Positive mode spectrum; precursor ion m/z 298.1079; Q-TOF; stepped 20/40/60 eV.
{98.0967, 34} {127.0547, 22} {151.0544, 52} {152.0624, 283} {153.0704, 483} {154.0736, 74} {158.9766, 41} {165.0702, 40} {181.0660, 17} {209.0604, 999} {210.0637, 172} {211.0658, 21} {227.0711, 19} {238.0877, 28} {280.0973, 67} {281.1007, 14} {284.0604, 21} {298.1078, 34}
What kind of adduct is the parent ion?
[M+H]+
Theoretical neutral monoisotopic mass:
297.1001
Formula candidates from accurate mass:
C10H15N7O2S (-0.6 ppm), C9H17ClFN5O3 (+0.8 ppm), C17H15NO4 (+1.7 ppm), C18H16FNS (+6.3 ppm), C17H16ClN3 (-8.9 ppm); 39 CHNOPSFCl formulas within 10 ppm
What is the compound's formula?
C17H15NO4
Which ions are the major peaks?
280.0973 C17H14NO3+, 209.0604 C14H9O2+, 165.0702 C13H9+, 153.0704 C12H9+, 152.0624 C12H8+, 151.0544 C12H7+
Which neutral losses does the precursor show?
H2O (water) to 280.0973
Give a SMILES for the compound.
C(CNC(=O)c1oc2c(ccc3ccccc32)c1C)C(=O)O
Annotated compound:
3-({3-methylnaphtho[1,2-b]furan-2-yl}formamido)propanoic acid
